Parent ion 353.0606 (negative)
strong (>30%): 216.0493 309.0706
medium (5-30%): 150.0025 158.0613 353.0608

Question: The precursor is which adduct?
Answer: [M-H]-
Question: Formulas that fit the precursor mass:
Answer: C18H14N2O4S (+1.3 ppm), C23H11FO3 (-3.8 ppm), C14H20ClFO5S (-7.1 ppm); 138 CHNOPSFCl formulas within 10 ppm
Question: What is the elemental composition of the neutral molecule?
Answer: C18H14N2O4S
Question: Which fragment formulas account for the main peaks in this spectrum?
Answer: 309.0706 C17H13N2O2S-; 158.0613 C10H8NO-; 150.0025 C7H4NOS-
Question: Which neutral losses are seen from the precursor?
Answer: CO2 (carbon dioxide) to 309.0706
Question: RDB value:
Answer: 13
Question: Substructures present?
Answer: carboxylic acid, amide, benzene ring, furan, thiazole
Question: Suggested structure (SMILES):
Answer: C1(C(=O)O)Cc2ccccc2CN1C(=O)c1cnc(-c2ccco2)s1
Question: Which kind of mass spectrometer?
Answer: Bruker timsTOF Pro 2
Question: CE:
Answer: 20 eV
Question: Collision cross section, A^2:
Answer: 186.8
